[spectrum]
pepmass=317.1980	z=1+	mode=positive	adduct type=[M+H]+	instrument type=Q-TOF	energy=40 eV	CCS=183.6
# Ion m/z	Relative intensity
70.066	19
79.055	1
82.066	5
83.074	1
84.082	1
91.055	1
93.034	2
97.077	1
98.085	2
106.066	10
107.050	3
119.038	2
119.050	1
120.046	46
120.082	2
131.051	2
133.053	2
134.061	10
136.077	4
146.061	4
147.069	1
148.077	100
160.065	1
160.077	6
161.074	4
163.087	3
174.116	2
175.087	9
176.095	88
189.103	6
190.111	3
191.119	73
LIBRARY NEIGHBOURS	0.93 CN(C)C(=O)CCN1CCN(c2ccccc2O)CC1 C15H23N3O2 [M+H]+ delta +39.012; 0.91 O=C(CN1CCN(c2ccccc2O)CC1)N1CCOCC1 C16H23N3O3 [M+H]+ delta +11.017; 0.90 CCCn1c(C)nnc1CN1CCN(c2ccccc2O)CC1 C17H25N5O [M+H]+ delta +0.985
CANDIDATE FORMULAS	C17H24N4O2 (+2.5 ppm), C16H29ClN2O2 (-3.3 ppm), C11H26F2N4O4 (-4.7 ppm), C12H24F4N4O (+6.6 ppm), C16H28O6 (+6.8 ppm); 18 CHNOPSFCl formulas within 10 ppm
FORMULA	C17H24N4O2
RDBE	8
SMILES	CC(C)(C)c1nc(CN2CCN(c3ccccc3O)CC2)no1
